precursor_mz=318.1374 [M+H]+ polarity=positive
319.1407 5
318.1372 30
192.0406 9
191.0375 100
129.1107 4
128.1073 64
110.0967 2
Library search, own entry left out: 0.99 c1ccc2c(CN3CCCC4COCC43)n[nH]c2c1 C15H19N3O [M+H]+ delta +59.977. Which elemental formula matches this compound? C17H20ClN3O. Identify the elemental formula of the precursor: C17H21ClN3O+. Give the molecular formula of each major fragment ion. 191.0375 C10H8ClN2+; 128.1073 C7H14NO+. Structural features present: tertiary amine, benzene ring, pyrazole, aryl chloride. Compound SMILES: C1(C2CCOC2)CN(Cc2c[nH]nc2-c2cccc(Cl)c2)C1. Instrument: Bruker timsTOF Pro 2. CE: 20 eV. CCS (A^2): 176.2.
